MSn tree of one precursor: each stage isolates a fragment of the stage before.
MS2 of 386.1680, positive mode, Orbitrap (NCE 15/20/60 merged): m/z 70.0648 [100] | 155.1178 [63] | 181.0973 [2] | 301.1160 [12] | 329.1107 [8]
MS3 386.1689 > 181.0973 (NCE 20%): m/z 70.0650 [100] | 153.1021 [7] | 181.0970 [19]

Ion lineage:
C18H23F3N3O3+ -(C9H10F3NO)-> C9H13N2O2+
ADDUCT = [M+H]+
FORMULA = C18H22F3N3O3
SMILES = O=C(NC1CC1)C1CCCN1C(=O)NCCc1ccc(OC(F)(F)F)cc1
